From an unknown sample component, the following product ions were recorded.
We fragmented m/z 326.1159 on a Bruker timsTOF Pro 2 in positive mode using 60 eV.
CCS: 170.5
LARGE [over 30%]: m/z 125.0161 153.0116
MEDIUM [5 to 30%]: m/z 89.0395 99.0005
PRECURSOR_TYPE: [M+H]+. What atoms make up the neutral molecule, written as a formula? C16H20ClNO4. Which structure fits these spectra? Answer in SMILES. C1(CN(CCC(=O)O)C(=O)c2ccc(C)cc2Cl)CCCO1.
